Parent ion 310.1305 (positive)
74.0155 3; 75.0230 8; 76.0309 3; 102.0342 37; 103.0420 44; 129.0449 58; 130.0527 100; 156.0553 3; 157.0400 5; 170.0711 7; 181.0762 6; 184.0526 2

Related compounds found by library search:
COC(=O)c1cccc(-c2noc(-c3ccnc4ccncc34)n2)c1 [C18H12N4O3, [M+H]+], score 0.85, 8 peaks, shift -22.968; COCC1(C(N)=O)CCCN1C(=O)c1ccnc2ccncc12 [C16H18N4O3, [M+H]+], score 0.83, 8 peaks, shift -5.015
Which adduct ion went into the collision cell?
[M+H]+
Possible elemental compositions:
C13H24FNO2S2 (-0.1 ppm), C10H21Cl2N7 (-1.1 ppm), C16H15N5O2 (+2.1 ppm); 32 CHNOPSFCl formulas within 10 ppm
Empirical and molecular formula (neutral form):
C16H15N5O2
Proposed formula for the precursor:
C16H16N5O2+
Main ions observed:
170.0711 C10H8N3+, 157.0400 C9H5N2O+, 156.0553 C9H6N3+, 130.0527 C8H6N2+, 129.0449 C8H5N2+
For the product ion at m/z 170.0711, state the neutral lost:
C6H8N2O2
SMILES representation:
Cc1nc(C2(NC(=O)c3ccnc4ccncc34)CCC2)no1
Instrument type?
Bruker timsTOF Pro 2
Energy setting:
60 eV
